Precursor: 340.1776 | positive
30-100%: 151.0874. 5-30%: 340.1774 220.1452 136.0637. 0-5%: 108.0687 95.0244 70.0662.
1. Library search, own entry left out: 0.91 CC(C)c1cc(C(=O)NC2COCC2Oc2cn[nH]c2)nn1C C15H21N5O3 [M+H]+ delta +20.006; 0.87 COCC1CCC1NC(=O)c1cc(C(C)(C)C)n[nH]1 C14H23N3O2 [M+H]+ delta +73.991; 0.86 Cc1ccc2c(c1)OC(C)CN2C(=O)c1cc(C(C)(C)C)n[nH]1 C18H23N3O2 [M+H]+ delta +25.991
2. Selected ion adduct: [M+H]+
3. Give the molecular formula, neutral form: C18H21N5O2
4. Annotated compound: 6-{[1-(3-tert-butyl-1H-pyrazole-5-carbonyl)pyrrolidin-3-yl]oxy}pyridine-3-carbonitrile
5. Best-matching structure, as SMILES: CC(C)(C)c1cc(C(=O)N2CCC(Oc3ccc(C#N)cn3)C2)[nH]n1
6. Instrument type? Bruker timsTOF Pro 2
7. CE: 20/40/60 eV combined
8. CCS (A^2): 191.3
